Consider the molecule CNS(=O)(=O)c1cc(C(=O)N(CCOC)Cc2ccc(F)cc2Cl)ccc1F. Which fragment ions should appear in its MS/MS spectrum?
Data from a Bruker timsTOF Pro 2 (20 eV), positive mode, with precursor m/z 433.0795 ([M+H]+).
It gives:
143.0065 : 1000; 216.0135 : 20; 259.0552 : 99; 289.0654 : 33 <C11H14FN2O4S+>; 401.0534 : 72 <C17H16ClF2N2O3S+>; 433.0798 : 75 <C18H20ClF2N2O4S+>
Ion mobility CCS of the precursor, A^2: 193.6
